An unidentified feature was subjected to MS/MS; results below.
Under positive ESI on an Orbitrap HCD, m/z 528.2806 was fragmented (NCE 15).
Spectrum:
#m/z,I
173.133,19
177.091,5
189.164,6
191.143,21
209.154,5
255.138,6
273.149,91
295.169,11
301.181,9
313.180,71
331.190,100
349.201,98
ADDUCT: [M+NH4]+
FORMULA: C26H38O10
CLASS: Lipids and lipid-like molecules > Prenol lipids > Terpene glycosides
SMILES: C=C1CCC2C(C)(CO)C(OC3OC(CO)C(O)C(O)C3O)CCC2(C)C1C(=O)CC1=CCOC1=O
